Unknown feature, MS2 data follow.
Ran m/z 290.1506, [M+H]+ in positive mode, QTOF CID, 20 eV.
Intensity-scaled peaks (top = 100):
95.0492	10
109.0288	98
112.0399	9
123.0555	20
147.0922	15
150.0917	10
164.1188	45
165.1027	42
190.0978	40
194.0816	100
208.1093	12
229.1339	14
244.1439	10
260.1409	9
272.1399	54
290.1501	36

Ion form [M+H]+; neutral M computed as 290.1506 - 1.0073 = 289.1433.
Only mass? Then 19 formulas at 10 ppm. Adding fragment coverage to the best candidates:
C15H19N3O3 +2.4 ppm, 100%
C9H20N7O2P +5.9 ppm, 98%
C8H16FN9O2 +7.7 ppm, 98%
Final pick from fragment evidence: C15H19N3O3, at +2.4 ppm, RDBE 8.
With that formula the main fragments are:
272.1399 C15H18N3O2+, loss of water (H2O)
194.0816 C10H12NO3+, loss of C5H8N2
190.0978 C10H12N3O+, loss of C5H8O2
165.1027 C9H13N2O+, loss of C6H7NO2
164.1188 C9H14N3+, loss of C6H6O3
123.0555 C6H7N2O+, loss of C9H13NO2
109.0288 C6H5O2+, loss of C9H15N3O
Answer: C15H19N3O3, CCn1cc(C2OCCC2NC(=O)c2occc2C)cn1
